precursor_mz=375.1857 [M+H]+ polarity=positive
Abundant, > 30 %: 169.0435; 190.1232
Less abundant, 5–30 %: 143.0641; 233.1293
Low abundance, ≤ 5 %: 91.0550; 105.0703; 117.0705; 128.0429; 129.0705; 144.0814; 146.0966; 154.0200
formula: C19H26N4O2S
smiles: CC(C)c1cnc(NC(=O)NC(CN2CCOCC2)c2ccccc2)s1
name: 1-[2-(morpholin-4-yl)-1-phenylethyl]-3-[5-(propan-2-yl)-1,3-thiazol-2-yl]urea
instrument: Bruker timsTOF Pro 2
collision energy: 40 eV
ccs: 196.0
